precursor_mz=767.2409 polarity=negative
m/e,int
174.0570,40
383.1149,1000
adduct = [2M-H]-
neutral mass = 384.1241
formula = C21H21ClN2O3
fragments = 174.0570 C10H8NO2-
smiles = CC(NC(=O)C1(Cc2ccccc2Cl)CC1)c1ccc2c(c1)NC(=O)CO2
instrument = Bruker timsTOF Pro 2
collision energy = 20/40/60 eV combined
ccs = 262.2
